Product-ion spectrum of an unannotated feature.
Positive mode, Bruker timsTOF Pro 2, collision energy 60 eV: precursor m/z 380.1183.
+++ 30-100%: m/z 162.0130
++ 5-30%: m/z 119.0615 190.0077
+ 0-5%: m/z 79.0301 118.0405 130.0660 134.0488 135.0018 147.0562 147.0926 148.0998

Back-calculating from [M+H]+, 380.1183 - 1.0073 yields a neutral mass of 379.1110 Da.
Note: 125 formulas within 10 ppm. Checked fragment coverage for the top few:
C14H20F3N5S2 -0.5 ppm, 100%
C13H23Cl2N7S -0.7 ppm, 100%
C13H16F3N5O5 +1.8 ppm, 100%
C19H17N5O2S +1.9 ppm, 100%
C10H18ClN9O5 -2.4 ppm, 100%
C19H17N5O2S and C14H20F3N5S2 tie on the fragments. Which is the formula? C19H17N5O2S (+1.9 ppm, RDBE 14).
Diagnostic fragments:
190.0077 C8H4N3OS+, loss of C11H14N2O
162.0130 C7H4N3S+, loss of C12H14N2O2
147.0562 C8H7N2O+, loss of C11H11N3OS
119.0615 C7H7N2+, loss of C12H11N3O2S
Substructures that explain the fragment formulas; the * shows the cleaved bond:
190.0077 *C(=O)c1cnc(-c2ncccn2)s1
162.0130 *c1cnc(-c2ncccn2)s1
These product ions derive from CC(=O)N1CCCN(C(=O)c2cnc(-c3ncccn3)s2)c2ccccc21, molecular formula C19H17N5O2S.
